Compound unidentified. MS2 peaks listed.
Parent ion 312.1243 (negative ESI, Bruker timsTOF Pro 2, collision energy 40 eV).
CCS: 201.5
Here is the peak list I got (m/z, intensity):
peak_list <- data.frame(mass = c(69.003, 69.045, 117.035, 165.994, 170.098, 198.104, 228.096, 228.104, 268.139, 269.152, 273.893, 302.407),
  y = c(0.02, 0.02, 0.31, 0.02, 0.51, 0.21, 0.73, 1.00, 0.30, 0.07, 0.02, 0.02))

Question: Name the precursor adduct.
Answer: [M+HCOO]-
Question: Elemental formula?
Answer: C14H18FNO3
Question: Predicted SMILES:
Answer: O=C(O)C1CCCN(CCOc2ccc(F)cc2)C1
